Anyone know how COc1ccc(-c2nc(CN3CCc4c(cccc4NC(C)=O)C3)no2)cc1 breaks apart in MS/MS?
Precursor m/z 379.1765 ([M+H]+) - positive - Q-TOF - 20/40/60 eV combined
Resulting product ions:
over 30%: 132.082 [C9H10N+], 203.119 [C12H15N2O+] | 5 to 30%: 117.058 [C8H7N+], 133.077 [C8H9N2+], 135.045, 174.092 [C11H12NO+], 379.177 [C21H23N4O3+] | up to 5%: 115.055 [C9H7+], 228.114 [C13H14N3O+]
